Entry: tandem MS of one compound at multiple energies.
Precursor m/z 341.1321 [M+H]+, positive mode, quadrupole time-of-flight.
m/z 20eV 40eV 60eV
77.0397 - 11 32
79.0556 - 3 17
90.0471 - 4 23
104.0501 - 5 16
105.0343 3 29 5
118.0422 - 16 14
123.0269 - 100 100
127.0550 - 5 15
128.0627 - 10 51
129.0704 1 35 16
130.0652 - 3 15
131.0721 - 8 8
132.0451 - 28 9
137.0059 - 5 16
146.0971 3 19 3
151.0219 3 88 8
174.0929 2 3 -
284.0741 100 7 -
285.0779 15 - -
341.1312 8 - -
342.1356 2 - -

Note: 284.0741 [C16H14NO2S+] is the top peak at low CE, replaced by 123.0269 [C7H7S+] once the energy is high.
Which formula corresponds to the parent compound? C19H20N2O2S
Putative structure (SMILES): O=C(NC1CC1)c1ccc(CNC(=O)c2sccc2C2CC2)cc1
